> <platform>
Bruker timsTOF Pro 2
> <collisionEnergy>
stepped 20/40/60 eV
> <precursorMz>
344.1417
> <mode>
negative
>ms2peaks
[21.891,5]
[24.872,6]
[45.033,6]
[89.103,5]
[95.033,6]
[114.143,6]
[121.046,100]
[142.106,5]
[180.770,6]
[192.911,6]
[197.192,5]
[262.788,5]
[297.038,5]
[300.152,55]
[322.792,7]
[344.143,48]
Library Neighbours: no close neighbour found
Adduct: [M-H]-
Neutral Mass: 345.1489
Formula: C18H20FN3O3
Groups: carboxylic acid; amide; benzene ring; piperidine; pyrazole; aryl fluoride
Smiles: O=C(O)c1cnn(C2CCN(C(=O)CCc3ccccc3F)CC2)c1
